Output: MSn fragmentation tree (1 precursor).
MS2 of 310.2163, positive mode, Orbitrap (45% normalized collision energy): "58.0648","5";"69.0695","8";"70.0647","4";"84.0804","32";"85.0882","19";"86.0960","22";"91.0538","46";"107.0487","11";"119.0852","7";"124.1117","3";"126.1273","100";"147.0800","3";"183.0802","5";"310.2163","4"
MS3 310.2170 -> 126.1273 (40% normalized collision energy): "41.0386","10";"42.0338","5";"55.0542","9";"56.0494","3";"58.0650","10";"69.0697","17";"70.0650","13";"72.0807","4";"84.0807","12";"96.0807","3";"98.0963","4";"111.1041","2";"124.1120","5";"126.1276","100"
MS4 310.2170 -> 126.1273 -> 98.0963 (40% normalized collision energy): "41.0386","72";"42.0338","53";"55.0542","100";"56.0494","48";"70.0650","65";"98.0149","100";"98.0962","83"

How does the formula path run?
C21H28NO+ -(C13H12O)-> C8H16N+ -(C2H4)-> C6H12N+
1. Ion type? [M+H]+
2. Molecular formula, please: C21H27NO
3. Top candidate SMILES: O(CC(C)N1CCCCC1)c1ccccc1Cc1ccccc1
4. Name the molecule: Benproperine
